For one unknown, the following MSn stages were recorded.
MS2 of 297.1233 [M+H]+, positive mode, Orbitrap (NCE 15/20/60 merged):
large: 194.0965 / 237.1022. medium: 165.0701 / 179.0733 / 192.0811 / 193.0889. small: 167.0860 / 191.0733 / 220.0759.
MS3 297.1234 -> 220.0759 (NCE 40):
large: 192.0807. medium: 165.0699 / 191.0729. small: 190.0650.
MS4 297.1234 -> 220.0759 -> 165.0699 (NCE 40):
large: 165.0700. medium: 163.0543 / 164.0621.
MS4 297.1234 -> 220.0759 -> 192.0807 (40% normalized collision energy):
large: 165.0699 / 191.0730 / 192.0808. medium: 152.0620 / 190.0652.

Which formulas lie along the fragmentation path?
C17H17N2O3+ -(C2H7NO2)-> C15H10NO+ -(C2HNO)-> C13H9+
C17H17N2O3+ -(C2H7NO2)-> C15H10NO+ -(CO)-> C14H10N+
1. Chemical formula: C17H16N2O3
2. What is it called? Eslicarbazepine acetate
3. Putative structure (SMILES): CC(=O)OC1Cc2ccccc2N(C(N)=O)c2ccccc21
